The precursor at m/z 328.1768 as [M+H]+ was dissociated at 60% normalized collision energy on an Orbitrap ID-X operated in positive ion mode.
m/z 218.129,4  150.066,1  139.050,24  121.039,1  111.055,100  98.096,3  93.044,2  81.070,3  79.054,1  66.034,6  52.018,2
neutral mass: 327.1695
candidate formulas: C17H21N5O2 (0.0 ppm), C14H22FN5O3 (-3.5 ppm), C12H21F4N5O (+4.0 ppm), C14H27F2NO3S (+4.7 ppm); 14 CHNOPSFCl formulas within 5 ppm
formula: C17H21N5O2
smiles: Cc1cnc(C(=O)N2CCC(COc3ccc(C)nn3)CC2)cn1
